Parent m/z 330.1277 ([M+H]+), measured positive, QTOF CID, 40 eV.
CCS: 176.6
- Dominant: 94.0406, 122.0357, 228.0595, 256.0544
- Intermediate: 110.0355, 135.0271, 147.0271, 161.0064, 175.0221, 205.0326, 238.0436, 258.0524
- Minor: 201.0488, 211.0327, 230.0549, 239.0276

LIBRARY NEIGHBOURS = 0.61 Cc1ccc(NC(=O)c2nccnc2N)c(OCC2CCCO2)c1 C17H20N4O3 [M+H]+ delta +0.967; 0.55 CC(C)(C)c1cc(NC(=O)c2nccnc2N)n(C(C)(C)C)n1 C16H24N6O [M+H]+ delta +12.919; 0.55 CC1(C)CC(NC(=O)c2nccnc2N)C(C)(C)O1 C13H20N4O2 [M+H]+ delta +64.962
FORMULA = C17H19N3O2S
FRAGMENTS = 256.0544 C13H10N3OS+, 238.0436 C13H8N3S+, 228.0595 C12H10N3S+, 205.0326 C11H9O2S+, 175.0221 C10H7OS+, 147.0271 C9H7S+, 135.0271 C8H7S+, 94.0406 C4H4N3+
SMILES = COCc1c(C(=O)Nc2ccnn2C(C)C)sc2ccccc12
